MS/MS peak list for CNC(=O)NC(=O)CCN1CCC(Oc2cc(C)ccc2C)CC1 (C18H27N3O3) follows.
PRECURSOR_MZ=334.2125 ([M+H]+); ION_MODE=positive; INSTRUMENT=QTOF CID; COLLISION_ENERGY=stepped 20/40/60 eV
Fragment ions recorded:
96.0816;60
98.0970;35
119.0863;22
129.0668;21
139.0875;42
175.1127;35
181.0982;64
206.1549;22
218.1549;330
277.1926;79
303.1722;999
334.2140;80
Ion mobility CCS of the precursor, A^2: 188.1
